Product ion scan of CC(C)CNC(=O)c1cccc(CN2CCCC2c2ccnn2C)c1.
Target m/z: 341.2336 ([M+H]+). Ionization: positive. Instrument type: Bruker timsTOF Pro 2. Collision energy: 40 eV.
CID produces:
[83.0611,10] | [91.0549,11] | [119.0495,100] | [134.0609,3] | [135.0921,5] | [186.0919,4] | [190.1231,28] | [259.1810,31]
CCS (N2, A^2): 181.9
